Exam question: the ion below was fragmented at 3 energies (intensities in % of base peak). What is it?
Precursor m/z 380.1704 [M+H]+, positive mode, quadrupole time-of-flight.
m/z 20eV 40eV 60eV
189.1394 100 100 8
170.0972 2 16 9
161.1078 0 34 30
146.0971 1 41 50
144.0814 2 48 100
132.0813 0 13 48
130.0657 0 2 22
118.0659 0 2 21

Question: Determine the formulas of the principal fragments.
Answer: 161.1078 C10H13N2+, 132.0813 C9H10N+
Question: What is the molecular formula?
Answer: C18H20F3N5O
Question: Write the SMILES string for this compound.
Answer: O=C(Nc1cnn(CC(F)(F)F)c1)N1CCCN2c3ccccc3CC2C1
